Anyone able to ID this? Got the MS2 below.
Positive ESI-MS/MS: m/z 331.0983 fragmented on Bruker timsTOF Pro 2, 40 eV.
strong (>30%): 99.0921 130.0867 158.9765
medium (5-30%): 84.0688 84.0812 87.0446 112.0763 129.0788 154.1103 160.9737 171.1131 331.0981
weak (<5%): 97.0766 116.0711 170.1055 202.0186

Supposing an [M+H]+ ion, M works out to 331.0983 - 1.0073 = 330.0910 Da.
Within 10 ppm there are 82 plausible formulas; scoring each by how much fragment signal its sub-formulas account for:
C15H20Cl2N2O2 +2.5 ppm, 98%
C14H20ClN2O3P +3.1 ppm, 98%
C10H19FN2O7S +4.0 ppm, 98%
C13H16ClFN4O3 +4.6 ppm, 98%
Coverage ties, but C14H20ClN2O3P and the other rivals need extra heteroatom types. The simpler C15H20Cl2N2O2 is right (+2.5 ppm; RDBE 6).
Top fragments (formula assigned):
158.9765 C7H5Cl2+, loss of C8H16N2O2
130.0867 C6H12NO2+, loss of C9H9Cl2N
112.0763 C6H10NO+, loss of C9H11Cl2NO
99.0921 C5H11N2+, loss of C10H10Cl2O2
87.0446 C4H7O2+, loss of C11H14Cl2N2
84.0812 C5H10N+, loss of C10H11Cl2NO2
84.0688 C4H8N2+, loss of C11H13Cl2O2
The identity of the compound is O=C(O)CCCN1CCN(Cc2cccc(Cl)c2Cl)CC1, formula C15H20Cl2N2O2.
